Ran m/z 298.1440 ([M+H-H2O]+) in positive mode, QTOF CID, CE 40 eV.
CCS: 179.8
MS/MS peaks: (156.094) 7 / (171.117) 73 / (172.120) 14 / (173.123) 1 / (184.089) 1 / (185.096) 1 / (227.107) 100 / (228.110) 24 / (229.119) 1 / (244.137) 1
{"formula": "C18H21NO4", "smiles": "O=C(NCCC(=O)O)c1ccc(-c2ccc(C(C)(C)C)cc2)o1", "name": "3-{[5-(4-tert-butylphenyl)furan-2-yl]formamido}propanoic acid"}
